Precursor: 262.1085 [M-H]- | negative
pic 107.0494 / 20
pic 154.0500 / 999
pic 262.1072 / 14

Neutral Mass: 263.1158
Candidate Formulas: C14H17NO4 (+0.1 ppm), C12H19F2NOS (+0.9 ppm), C7H17N7O2S (-2.5 ppm), C8H18N5O3P (+4.0 ppm), C11H18FNO5 (-4.3 ppm); 7 CHNOPSFCl formulas within 5 ppm
Formula: C14H17NO4
Rdbe: 7
Class: Benzene and substituted derivatives
Groups: carboxylic acid; carbamate; benzene ring; piperidine
Smiles: O=C(O)C1CCCCN1C(=O)OCc1ccccc1
Name: (S)-1-N-Cbz-Pipecolinic acid
Instrument: Orbitrap ID-X
Collision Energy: 20% (normalized)
